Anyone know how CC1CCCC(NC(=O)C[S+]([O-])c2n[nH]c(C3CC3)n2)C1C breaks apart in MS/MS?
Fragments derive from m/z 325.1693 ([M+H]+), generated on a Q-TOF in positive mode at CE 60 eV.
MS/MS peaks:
# strong, 30-100%
142.044 [C5H8N3S+]	81.071 [C6H9+]	95.086 [C7H11+]	157.031 [C7H9O2S+]
# medium, 5-30%
84.069	154.043 [C6H8N3S+]	68.050 [C4H6N+]	83.061
